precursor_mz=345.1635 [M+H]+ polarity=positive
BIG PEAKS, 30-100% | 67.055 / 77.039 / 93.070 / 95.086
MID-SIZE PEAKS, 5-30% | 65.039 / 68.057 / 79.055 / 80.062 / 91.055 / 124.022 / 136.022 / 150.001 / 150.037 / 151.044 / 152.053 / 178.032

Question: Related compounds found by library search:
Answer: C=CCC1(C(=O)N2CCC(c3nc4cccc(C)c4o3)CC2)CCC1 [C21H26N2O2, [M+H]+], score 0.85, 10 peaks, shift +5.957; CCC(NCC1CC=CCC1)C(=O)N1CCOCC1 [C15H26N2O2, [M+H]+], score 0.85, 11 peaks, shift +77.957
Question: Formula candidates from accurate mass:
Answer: C19H21F5 (-0.3 ppm), C19H24N2O2S (+1.1 ppm), C11H28N4O4S2 (+3.0 ppm), C14H25ClN6S (+3.6 ppm); 62 CHNOPSFCl formulas within 10 ppm
Question: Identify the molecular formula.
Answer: C19H24N2O2S
Question: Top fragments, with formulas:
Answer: 150.001 C7H4NOS+, 95.086 C7H11+, 93.070 C7H9+, 77.039 C6H5+, 67.055 C5H7+
Question: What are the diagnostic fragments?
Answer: 77.039 = phenyl
Question: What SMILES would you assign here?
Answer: O=C(CCC(=O)N1CCSc2ccccc21)NC(C1CC1)C1CC1
Question: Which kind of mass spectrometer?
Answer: Bruker timsTOF Pro 2
Question: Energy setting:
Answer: 60 eV
Question: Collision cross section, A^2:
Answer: 188.4
